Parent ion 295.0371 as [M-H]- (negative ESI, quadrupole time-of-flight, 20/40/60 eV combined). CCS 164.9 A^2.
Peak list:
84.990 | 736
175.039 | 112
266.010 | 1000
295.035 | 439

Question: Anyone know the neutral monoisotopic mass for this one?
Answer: 296.0442
Question: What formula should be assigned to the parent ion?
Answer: C10H10F3N2O3S-
Question: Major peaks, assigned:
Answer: 266.010 C9H7F3NO3S-, 84.990 CF3O-
Question: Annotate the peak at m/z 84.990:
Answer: CF3O-
Question: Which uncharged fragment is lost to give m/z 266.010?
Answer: CH3N
Question: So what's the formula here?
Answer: C10H11F3N2O3S
Question: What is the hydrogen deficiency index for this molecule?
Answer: 5
Question: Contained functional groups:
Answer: secondary amine, sulfonamide, benzene ring, trifluoromethyl
Question: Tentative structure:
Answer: O=S(=O)(NC1CNC1)c1ccccc1OC(F)(F)F
